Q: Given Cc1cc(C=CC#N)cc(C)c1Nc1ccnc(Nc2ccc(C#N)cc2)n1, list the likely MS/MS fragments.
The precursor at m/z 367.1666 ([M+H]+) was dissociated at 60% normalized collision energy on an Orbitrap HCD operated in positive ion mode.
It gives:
intermediate [5-30%]	128.062 [C10H8+] 144.056 154.065 [C11H8N+] 168.081 196.100 206.084 [C14H10N2+] 209.095
dominant [above 30% of base peak]	129.070 [C10H9+] 156.081 [C11H10N+] 180.081 182.084 [C12H10N2+] 192.068 195.092 197.108 207.092 [C14H11N2+] 224.119 [C14H14N3+]
